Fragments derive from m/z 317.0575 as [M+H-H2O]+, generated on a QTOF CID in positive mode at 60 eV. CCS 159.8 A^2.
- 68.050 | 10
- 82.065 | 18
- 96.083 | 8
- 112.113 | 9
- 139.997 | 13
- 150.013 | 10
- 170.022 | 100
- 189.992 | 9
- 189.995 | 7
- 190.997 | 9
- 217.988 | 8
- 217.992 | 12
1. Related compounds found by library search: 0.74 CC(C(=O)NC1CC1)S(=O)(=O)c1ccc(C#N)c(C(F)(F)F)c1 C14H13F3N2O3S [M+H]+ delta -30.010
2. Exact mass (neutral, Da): 334.0599
3. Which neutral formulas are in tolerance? C13H13F3N2O3S (+2.7 ppm), C11H17ClF2O7 (-6.9 ppm), C14H12FN4O3P (-6.9 ppm), C10H17F3N2O3S2 (-7.4 ppm); 107 CHNOPSFCl formulas within 10 ppm
4. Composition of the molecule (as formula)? C13H13F3N2O3S
5. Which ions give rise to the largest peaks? 170.022 C8H3F3N+; 150.013 C8H2F2N+; 82.065 C5H8N+
6. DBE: 7
7. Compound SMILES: CN(C1(CO)CC1)S(=O)(=O)c1ccc(C(F)(F)F)cc1C#N
